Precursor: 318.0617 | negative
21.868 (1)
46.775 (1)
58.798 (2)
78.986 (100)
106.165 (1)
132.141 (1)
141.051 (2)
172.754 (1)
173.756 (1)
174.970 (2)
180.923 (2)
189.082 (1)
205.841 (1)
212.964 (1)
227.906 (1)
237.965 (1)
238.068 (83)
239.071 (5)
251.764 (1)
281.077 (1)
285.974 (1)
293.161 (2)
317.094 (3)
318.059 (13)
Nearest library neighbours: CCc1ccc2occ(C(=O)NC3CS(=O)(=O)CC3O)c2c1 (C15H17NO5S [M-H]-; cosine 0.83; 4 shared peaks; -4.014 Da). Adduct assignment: [M-H]-. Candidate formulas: C13H15F2NO4S (0.0 ppm), C8H18FN3O5S2 (+5.6 ppm), C9H14F4N3O3P (-6.0 ppm), C13H18FNO3S2 (-7.0 ppm), C10H15Cl2N7O (-8.0 ppm); 65 CHNOPSFCl formulas within 10 ppm. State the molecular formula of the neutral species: C13H15F2NO4S. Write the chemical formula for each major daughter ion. 238.068 C12H10F2NO2-, 78.986 CH3O2S-. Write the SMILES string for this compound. Cc1cc(F)c(CC(=O)NC2CS(=O)(=O)CC2O)cc1F. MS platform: Bruker timsTOF Pro 2. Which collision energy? 20 eV. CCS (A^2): 180.2.
